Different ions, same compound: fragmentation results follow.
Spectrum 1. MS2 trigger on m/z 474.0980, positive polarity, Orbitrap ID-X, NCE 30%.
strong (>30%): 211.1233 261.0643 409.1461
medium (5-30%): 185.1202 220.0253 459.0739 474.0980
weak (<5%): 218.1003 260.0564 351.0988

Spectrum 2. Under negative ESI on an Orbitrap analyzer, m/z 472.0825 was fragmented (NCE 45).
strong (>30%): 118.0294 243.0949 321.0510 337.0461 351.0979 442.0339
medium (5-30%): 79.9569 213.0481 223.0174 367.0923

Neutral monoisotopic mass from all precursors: 473.0907 from 474.0980 as [M+H]+; 473.0898 from 472.0825 as [M-H]-.
FORMULA	C22H23N3O3S3
FRAGMENTS	from the [M-H]- precursor, 442.0339 C20H16N3O3S3-, 351.0979 C20H19N2S2-, 79.9569 O3S-
CLASS	Benzenesulfonamides
SMILES	CC(=O)NS(=O)(=O)c1ccc(N=c2ssc3c2-c2cc(C)ccc2N(C)C3(C)C)cc1
